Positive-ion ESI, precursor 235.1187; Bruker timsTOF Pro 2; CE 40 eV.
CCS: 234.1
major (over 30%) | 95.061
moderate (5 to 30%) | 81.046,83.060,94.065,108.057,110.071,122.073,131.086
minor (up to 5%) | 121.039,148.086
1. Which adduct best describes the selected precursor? [M+H-CH3OH]+
2. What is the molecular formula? C12H18N4O3
3. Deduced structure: CNC(=O)C1CN(C(=O)C(OC)c2cnn(C)c2)C1
